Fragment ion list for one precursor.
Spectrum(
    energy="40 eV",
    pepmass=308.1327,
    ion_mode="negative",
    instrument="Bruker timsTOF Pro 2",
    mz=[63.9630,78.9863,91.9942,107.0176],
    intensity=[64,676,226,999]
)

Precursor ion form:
[M-H]-
Deduce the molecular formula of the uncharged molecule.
C16H23NO3S
Anyone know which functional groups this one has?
amide, sulfone, benzene ring
Connectivity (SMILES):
c1ccccc1C1CCCCC1NC(=O)C(C)S(C)(=O)=O
Putative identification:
2-methanesulfonyl-N-(2-phenylcyclohexyl)propanamide
